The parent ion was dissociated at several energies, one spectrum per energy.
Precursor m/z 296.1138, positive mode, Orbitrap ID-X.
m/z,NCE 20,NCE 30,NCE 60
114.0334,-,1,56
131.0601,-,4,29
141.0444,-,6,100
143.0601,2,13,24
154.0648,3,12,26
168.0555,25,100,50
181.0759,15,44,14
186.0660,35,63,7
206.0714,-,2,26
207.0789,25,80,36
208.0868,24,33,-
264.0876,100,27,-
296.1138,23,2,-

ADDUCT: [M+H]+
FRAGMENTS: 264.0876 C14H10N5O+
FORMULA: C15H13N5O2
SMILES: COCC#CCn1cnc2c(nnn2-c2ccccc2)c1=O
